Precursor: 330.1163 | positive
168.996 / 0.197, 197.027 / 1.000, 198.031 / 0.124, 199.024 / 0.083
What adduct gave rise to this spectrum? [M+H]+
Formulas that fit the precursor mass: C18H19NO3S (+1.4 ppm), C11H22ClFN3O3P (+5.7 ppm), C15H23NO3S2 (-8.8 ppm); 58 CHNOPSFCl formulas within 10 ppm
Deduce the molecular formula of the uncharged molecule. C18H19NO3S
Exercise: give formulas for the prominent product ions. 197.027 C9H9O3S+, 168.996 C7H5O3S+
Q: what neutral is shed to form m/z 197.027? C9H11N
Which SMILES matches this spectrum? CCS(=O)(=O)c1ccccc1C(=O)Nc1ccc2c(c1)CCC2
Instrument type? Bruker timsTOF Pro 2
Collision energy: 20 eV
Collision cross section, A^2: 177.3
